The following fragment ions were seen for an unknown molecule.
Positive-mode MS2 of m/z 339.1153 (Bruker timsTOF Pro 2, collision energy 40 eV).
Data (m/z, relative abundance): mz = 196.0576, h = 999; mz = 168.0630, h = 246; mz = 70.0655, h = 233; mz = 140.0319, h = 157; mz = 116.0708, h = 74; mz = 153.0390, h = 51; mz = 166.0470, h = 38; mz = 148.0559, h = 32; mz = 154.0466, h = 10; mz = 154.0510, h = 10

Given [M+H]+, one obtains M = 339.1153 - 1.0073 = 338.1080 Da.
Formula: C16H16F2N2O4, +0.6 ppm, RDBE 9 (one of 82 candidates at 10 ppm).
So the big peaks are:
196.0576 C10H8F2NO+, loss of C6H9NO3
168.0630 C9H8F2N+, loss of C7H9NO4
140.0319 C7H4F2N+, loss of C9H13NO4
116.0708 C5H10NO2+, loss of C11H7F2NO2
70.0655 C4H8N+, loss of C12H9F2NO4; pyrrolinium (proline/pyrrolidine immonium)
Portions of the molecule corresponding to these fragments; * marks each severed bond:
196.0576 *C1CCN(c2ccc(F)c(F)c2)C1=O
140.0319 *CN(*)c1ccc(F)c(F)c1
116.0708 *N1CCCC1C(=O)O
70.0655 *C1CCCN1*
What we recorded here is 1-[1-(3,4-difluorophenyl)-2-oxopyrrolidine-3-carbonyl]pyrrolidine-2-carboxylic acid, with formula C16H16F2N2O4 and SMILES O=C(O)C1CCCN1C(=O)C1CCN(c2ccc(F)c(F)c2)C1=O.
